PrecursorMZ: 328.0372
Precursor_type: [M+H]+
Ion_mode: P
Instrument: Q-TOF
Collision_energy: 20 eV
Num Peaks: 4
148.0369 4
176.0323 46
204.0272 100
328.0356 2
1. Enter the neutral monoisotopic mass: 327.0289
2. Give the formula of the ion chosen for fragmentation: C13H9F3N3O2S+
3. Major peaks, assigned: 176.0323 C7H5F3NO+, 148.0369 C6H5F3N+
4. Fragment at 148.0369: C6H5F3N+
5. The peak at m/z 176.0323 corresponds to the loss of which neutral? C6H4N2OS
6. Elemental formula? C13H8F3N3O2S
7. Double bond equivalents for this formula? 10
8. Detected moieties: pyridine, thiophene, trifluoromethyl
9. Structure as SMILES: O=c1c(C(F)(F)F)cccn1Cc1nc(-c2ccsc2)no1
